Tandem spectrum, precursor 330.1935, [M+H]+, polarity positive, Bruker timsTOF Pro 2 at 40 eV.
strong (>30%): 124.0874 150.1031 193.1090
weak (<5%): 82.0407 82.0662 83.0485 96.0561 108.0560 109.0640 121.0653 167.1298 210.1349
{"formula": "C17H23N5O2", "smiles": "CC(NC(=O)NC(C)c1nnc2n1CCCC2)c1cccc(O)c1"}
